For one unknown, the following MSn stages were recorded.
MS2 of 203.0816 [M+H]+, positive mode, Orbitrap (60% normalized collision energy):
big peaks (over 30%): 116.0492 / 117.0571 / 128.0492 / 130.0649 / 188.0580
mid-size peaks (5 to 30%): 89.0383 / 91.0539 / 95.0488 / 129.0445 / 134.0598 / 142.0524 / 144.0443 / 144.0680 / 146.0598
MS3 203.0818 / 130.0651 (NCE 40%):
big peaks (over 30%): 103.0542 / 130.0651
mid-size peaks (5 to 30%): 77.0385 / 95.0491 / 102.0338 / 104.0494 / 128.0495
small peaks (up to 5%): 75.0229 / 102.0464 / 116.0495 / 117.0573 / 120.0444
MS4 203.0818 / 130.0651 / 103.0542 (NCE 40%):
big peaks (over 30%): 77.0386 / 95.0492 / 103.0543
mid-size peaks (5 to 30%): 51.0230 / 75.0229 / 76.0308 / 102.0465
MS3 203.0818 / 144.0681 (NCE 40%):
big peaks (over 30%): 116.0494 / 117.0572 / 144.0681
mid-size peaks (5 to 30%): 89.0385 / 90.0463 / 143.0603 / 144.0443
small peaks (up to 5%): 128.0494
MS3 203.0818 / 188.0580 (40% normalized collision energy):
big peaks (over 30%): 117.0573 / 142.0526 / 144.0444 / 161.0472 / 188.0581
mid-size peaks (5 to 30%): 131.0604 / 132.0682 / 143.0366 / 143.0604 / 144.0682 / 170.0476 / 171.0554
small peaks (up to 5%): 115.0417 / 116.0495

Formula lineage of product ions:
C11H11N2O2+, minus C2H3NO2 gives C9H8N+, minus CHN gives C8H7+
C11H11N2O2+, minus C2H3O2 gives C9H8N2+
C11H11N2O2+, minus CH3 gives C10H8N2O2+
Formula	C11H10N2O2
Smiles	CNc1cc(C(=O)O)c2ccccc2n1
Name	2-(methylamino)quinoline-4-carboxylic acid
